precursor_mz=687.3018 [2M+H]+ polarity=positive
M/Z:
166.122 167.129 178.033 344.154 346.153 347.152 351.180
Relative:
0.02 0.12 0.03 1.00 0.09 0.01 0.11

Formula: C17H21N5OS
Fragments: 344.154 C17H22N5OS+; 178.033 C9H8NOS+; 167.129 C8H15N4+
Rdbe: 10
Groups: tertiary amine, thiophene
Smiles: Cc1oc(-c2ccsc2)nc1CN1CCn2c(nnc2C(C)C)C1
Instrument: Bruker timsTOF Pro 2
Collision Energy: 40 eV
Ccs: 255.3
